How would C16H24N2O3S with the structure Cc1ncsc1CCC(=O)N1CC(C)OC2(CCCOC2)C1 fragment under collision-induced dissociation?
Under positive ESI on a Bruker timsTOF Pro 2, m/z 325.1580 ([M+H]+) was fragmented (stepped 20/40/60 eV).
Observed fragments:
over 30%:
325.1594, 97.0656
5 to 30%:
112.0223, 154.0328, 172.1338, 241.1015, 88.0767
up to 5%:
126.0379, 79.0551, 128.1077, 85.0116, 154.1235, 70.0662
CCS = 179.5
